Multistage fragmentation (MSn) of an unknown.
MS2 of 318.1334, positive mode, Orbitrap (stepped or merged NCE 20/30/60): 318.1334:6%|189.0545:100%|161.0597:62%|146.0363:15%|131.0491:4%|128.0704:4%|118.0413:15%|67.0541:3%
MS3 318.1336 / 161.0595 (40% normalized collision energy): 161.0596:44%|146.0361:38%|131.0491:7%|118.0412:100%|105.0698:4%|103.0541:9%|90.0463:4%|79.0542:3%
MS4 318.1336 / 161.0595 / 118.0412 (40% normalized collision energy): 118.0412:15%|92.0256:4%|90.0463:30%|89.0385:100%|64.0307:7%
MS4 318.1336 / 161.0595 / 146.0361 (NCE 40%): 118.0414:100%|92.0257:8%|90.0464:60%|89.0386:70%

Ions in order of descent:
C17H20NO5+, minus C7H11NO3 gives C10H9O2+, minus C2H3O gives C8H6O+
C17H20NO5+, minus C7H11NO3 gives C10H9O2+, minus CH3 gives C9H6O2+
- Which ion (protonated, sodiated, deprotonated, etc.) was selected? [M+H]+
- Empirical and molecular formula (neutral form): C17H19NO5
- Give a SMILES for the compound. COc1ccc2c(c1)C=C(C(=O)N1CCC(C(=O)O)CC1)CO2
